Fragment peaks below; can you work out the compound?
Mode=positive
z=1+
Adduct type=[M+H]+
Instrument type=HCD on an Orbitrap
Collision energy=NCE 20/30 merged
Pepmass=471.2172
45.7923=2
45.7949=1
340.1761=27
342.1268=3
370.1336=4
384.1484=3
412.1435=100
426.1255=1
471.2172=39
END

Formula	C23H30N6O3S
Smiles	CCCn1c(=O)c2ccc(C(=O)NC3CCCC3)cc2n2c(SCC(=O)NC(C)C)nnc12
